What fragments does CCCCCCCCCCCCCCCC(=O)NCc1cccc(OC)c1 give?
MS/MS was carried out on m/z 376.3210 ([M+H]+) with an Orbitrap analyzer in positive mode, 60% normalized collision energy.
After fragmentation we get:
major (>30%) at m/z 121.064 [C8H9O+].
moderate (5-30%) at m/z 91.054 [C7H7+].
minor (<5%) at m/z 65.038 [C5H5+] / 95.049 [C6H7O+].
